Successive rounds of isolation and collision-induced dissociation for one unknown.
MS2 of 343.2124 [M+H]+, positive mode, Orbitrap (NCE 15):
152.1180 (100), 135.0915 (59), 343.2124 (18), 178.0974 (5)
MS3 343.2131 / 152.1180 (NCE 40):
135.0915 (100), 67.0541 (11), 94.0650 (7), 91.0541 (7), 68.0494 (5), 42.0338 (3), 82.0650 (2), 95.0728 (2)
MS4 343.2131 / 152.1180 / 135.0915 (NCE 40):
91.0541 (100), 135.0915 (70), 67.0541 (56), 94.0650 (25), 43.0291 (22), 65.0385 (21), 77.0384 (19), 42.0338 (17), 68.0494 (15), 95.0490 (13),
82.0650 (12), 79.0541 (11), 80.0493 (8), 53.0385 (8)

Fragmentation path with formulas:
C19H27N4O2+, minus C11H13NO2 gives C8H14N3+, minus H3N gives C8H11N2+
formula	C19H26N4O2
smiles	N(C(=O)NCc1cc(C2CC2)n(C)n1)c1ccc(OCCCC)cc1
